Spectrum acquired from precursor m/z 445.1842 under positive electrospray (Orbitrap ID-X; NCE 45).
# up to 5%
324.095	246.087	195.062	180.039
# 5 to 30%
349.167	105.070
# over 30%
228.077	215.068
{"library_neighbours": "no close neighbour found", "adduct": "[M+H]+", "candidate_formulas": "C19H37ClO5S2 (-0.4 ppm), C23H23F3N4O2 (-0.9 ppm), C17H28ClF3N4O4 (+4.1 ppm); 100 CHNOPSFCl formulas within 5 ppm", "formula": "C23H23F3N4O2", "fragments": "349.167 C20H21N4O2+; 228.077 C12H10N3O2+; 215.068 C11H10F3O+; 195.062 C11H9F2O+; 105.070 C8H9+", "smiles": "COc1ccc(C2CC(C(F)(F)F)n3ncc(C(=O)NCCc4ccccc4)c3N2)cc1"}
